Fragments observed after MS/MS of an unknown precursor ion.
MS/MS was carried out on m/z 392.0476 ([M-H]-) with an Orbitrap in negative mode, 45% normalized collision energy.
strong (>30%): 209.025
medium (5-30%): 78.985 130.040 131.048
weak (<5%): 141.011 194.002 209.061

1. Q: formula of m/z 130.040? C7H4N3-
2. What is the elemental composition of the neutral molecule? C17H16ClN3O4S
3. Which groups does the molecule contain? aniline nitrogen; sulfonamide; benzene ring; aryl chloride
4. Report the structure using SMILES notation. Cc1cc(Cl)ccc1OCc1nc(-c2ccc(NS(C)(=O)=O)cc2)no1
5. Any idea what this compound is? N-(4-{5-[(4-chloro-2-methylphenoxy)methyl]-1,2,4-oxadiazol-3-yl}phenyl)methanesulfonamide
